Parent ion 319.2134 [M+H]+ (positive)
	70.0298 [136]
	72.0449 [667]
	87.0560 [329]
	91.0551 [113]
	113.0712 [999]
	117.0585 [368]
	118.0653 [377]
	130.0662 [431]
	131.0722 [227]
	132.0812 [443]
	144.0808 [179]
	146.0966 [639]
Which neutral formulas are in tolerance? C17H26N4O2 (+1.7 ppm), C14H27FN4O3 (-1.9 ppm), C15H31N2O3P (-3.5 ppm), C16H30O6 (+5.9 ppm); 13 CHNOPSFCl formulas within 10 ppm. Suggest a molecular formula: C17H26N4O2. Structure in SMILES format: CC(C)N(CC(N)=O)CC(=O)NCCN1CCc2ccccc21. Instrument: Bruker timsTOF Pro 2. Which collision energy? 60 eV. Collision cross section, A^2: 177.3.
